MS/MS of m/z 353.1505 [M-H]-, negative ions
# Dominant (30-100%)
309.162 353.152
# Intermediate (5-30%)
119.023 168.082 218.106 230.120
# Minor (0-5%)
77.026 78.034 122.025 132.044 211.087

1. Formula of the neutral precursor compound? C20H22N2O4
2. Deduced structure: C(=O)(O)c1ccnc(C(=O)N(Cc2ccccc2)CC2CCOCC2)c1
3. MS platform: Bruker timsTOF Pro 2
4. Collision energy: 20/40/60 eV combined
5. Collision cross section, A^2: 192.3
